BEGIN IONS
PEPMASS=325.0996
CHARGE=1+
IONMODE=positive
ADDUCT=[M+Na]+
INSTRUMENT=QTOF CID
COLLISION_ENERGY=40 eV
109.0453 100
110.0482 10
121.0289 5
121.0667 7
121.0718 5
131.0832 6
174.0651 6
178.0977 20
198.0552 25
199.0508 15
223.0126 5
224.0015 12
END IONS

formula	C13H19FN2O3S
groups	amide, sulfonamide, benzene ring, aryl fluoride
smiles	CN(C)C(=O)C(C)(C)NS(=O)(=O)Cc1ccc(F)cc1
